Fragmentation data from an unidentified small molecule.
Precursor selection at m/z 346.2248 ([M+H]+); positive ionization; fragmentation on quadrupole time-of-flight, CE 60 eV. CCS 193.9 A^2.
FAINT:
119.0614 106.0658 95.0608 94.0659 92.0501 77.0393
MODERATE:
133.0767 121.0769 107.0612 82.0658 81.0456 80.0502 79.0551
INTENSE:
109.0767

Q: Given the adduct [M+H]+, what is the neutral mass? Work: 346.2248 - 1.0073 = 345.2175 Da.
Elemental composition C18H27N5O2 (+3.0 ppm, RDBE 8), picked from 17 formulas within 10 ppm.
How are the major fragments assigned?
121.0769 C7H9N2+, loss of C11H19N3O2
109.0767 C6H9N2+, loss of C12H19N3O2
107.0612 C6H7N2+, loss of C12H21N3O2
82.0658 C5H8N+, loss of C13H20N4O2
81.0456 C4H5N2+, loss of C14H23N3O2
Fragmentation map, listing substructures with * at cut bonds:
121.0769 *C(*)c1cnn(C(C)C)c1
Verdict: C(=O)(Cn1nc(C)cc1C)N1CC(CO)C(c2cnn(C(C)C)c2)C1 (formula C18H27N5O2).
The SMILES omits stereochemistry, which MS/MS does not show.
